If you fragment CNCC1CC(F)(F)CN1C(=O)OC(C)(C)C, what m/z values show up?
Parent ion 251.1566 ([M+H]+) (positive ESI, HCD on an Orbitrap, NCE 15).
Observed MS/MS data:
m/z            intensidade
120.062        10
151.104        22
195.094        100
